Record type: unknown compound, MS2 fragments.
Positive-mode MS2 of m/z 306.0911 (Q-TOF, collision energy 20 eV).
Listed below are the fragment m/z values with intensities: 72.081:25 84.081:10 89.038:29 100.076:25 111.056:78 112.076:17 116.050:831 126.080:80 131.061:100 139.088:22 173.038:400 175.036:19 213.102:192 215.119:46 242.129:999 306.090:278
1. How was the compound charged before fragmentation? [M+H]+
2. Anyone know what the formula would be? C14H15N3O3S
3. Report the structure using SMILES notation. CC(C)c1cc(NS(=O)(=O)Cc2ccc(C#N)cc2)no1
